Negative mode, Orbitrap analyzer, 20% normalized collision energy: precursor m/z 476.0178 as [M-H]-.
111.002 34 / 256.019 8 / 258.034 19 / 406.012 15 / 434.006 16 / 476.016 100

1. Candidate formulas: C15H13F6N3O4S2 (-0.2 ppm), C16H12N7O7PS (-1.2 ppm), C21H12ClF3N3O3P (-1.3 ppm), C25H16ClNO3S2 (-2.0 ppm); 214 CHNOPSFCl formulas within 5 ppm
2. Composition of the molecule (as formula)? C15H13F6N3O4S2
3. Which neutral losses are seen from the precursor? C2H2O (ketene) to 434.006
4. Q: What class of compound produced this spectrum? Sulfanilides
5. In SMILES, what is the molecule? C(C)(=O)Nc1nc(C)c(S(=O)(=O)Nc2ccc(C(O)(C(F)(F)F)C(F)(F)F)cc2)s1
